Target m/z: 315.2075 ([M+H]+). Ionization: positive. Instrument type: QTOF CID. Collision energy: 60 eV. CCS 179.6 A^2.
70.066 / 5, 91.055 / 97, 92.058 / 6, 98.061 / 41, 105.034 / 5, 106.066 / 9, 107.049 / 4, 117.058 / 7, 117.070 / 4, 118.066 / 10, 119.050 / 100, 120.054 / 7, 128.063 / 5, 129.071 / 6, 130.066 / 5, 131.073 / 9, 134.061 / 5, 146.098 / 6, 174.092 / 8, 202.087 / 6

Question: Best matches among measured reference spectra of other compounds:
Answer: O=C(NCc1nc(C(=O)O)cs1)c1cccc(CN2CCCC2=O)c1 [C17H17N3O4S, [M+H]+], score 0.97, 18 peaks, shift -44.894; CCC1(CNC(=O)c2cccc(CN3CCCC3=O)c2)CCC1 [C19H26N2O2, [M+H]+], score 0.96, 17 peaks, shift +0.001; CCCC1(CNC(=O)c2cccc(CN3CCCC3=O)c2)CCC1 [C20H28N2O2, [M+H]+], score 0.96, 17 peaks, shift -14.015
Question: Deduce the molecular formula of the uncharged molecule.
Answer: C19H26N2O2
Question: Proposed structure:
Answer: CC(C)C1(CNC(=O)c2cccc(CN3CCCC3=O)c2)CC1
